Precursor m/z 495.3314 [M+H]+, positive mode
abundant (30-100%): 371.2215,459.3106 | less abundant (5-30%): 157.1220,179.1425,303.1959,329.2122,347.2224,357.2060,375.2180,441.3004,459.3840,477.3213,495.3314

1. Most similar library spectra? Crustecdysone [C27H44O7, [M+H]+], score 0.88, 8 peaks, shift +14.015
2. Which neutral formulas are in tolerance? C28H46O7 (-0.5 ppm), C24H51ClN4S2 (-0.5 ppm), C23H43N8O2P (-1.1 ppm), C21H43FN6O6 (+2.7 ppm), C27H44F2N4S (-2.7 ppm); 44 CHNOPSFCl formulas within 5 ppm
3. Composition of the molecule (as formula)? C28H46O7
4. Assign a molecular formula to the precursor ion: C28H47O7+
5. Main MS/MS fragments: 477.3213 C28H45O6+, 459.3106 C28H43O5+, 441.3004 C28H41O4+, 371.2215 C23H31O4+, 357.2060 C22H29O4+, 347.2224 C21H31O4+, 303.1959 C19H27O3+, 179.1425 C12H19O+
6. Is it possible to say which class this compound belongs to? Steroids and steroid derivatives / Bile acids, alcohols and derivatives
7. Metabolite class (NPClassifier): Terpenoids / Steroids
8. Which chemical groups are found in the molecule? ketone, alcohol, steroid-type tetracycle
9. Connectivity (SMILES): CC(CC(O)C(C)(O)C1CCC2(O)C3=CC(=O)C4CC(O)C(O)CC4(C)C3CCC12C)C(C)(C)O
10. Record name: Makisteron-A
11. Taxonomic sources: Taxus cuspidata, Rhaponticum carthamoides, among others
12. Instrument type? Orbitrap ID-X
13. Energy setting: NCE 15
